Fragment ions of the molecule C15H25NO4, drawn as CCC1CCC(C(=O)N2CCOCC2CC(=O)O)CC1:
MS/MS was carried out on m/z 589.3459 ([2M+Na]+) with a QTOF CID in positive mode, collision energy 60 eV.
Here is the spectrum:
m/z 306.169, ab 100, annotation C15H25NNaO4+
m/z 168.064, ab 17, annotation C8H10NO3+
m/z 179.105, ab 8
m/z 150.054, ab 3, annotation C8H8NO2+
m/z 161.097, ab 2, annotation C11H13O+
m/z 221.114, ab 2
Ion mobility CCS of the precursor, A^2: 244.5
